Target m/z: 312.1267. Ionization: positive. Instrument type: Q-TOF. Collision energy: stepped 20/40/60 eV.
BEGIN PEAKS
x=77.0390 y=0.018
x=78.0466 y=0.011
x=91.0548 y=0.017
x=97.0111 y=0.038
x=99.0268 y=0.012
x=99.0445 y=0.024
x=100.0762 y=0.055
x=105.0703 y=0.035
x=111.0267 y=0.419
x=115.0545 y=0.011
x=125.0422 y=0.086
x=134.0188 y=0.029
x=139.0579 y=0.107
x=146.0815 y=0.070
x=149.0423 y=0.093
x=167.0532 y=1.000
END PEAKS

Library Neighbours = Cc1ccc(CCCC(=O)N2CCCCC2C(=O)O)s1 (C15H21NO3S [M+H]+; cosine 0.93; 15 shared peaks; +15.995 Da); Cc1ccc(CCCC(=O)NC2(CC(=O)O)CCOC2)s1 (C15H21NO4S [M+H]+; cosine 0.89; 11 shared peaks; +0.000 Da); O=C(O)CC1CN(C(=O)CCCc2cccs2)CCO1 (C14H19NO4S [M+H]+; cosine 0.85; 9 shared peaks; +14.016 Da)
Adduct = [M+H]+
Neutral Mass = 311.1191
Candidate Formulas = C15H21NO4S (+0.9 ppm), C11H20F2N3O3P (-5.2 ppm), C13H20F3NO2S (+8.8 ppm), C12H25NO4S2 (-9.9 ppm); 36 CHNOPSFCl formulas within 10 ppm
Formula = C15H21NO4S
Precursor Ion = C15H22NO4S+
Fragments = 167.0532 C9H11OS+, 149.0423 C9H9S+, 146.0815 C6H12NO3+, 139.0579 C8H11S+, 125.0422 C7H9S+, 111.0267 C6H7S+, 100.0762 C5H10NO+, 97.0111 C5H5S+
Smiles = C(CCC(=O)NC1(C(=O)O)CCOCC1)c1ccc(C)s1
